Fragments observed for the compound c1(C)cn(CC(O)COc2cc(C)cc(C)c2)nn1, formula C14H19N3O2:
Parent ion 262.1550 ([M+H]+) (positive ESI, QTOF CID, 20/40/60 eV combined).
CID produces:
LARGE | 262.156; 161.097; 140.082; 105.071; 84.056
MEDIUM | 146.073; 135.081; 133.102; 123.081; 115.055; 107.050; 103.055; 96.056; 91.055; 79.055; 77.039
SMALL | 122.073; 121.065; 117.070; 97.064
CCS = 168.3
